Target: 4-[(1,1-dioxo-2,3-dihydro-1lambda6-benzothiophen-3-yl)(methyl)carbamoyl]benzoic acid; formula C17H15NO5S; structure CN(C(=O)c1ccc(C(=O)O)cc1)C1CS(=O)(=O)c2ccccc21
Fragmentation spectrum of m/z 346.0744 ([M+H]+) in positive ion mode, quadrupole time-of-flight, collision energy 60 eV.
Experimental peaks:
65.039 43
75.023 11 C6H3+
77.039 33 C6H5+
79.054 4 C6H7+
93.034 28 C6H5O+
102.047 3 C8H6+
103.018 11 C7H3O+
103.054 37 C8H7+
121.029 100 C7H5O2+
149.024 62 C8H5O3+
149.036 12
162.056 2 C9H8NO2+
